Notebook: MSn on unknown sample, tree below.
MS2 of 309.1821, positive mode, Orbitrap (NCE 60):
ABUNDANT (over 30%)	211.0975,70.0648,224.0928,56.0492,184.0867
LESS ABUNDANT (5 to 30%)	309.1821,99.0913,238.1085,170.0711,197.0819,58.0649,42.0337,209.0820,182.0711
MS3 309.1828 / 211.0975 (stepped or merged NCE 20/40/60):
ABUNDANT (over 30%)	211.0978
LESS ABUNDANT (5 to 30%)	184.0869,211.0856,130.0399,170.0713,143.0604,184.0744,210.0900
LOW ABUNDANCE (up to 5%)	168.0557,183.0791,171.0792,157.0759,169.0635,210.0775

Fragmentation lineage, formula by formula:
C17H21N6+, minus C5H10N2 gives C12H11N4+
In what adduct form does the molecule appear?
[M+H]+
Suggest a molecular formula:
C17H20N6
What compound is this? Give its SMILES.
c1cccc2c1N1CCN2c2nnc(N3CCN(C)CC3)cc21
